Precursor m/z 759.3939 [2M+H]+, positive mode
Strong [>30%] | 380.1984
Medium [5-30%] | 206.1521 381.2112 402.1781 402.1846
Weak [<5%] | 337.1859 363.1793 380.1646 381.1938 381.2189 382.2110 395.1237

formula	C19H29N3O3S
fragments	206.1521 C13H20NO+
smiles	CSCCC(NC(N)=O)C(=O)N1CCC(Oc2cc(C)ccc2C)CC1
instrument	Bruker timsTOF Pro 2
collision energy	20 eV
ccs	272.7
